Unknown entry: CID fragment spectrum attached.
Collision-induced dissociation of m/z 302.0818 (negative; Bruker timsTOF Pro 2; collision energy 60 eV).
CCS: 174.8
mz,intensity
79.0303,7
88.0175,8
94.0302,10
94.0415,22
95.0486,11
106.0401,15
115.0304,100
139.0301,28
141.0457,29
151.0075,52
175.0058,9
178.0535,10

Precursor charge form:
[M-H]-
What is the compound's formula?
C14H14ClN5O
Tentative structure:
C1C(c2c[nH]nn2)C(OC)CN1c1ccc(C#N)c(Cl)c1
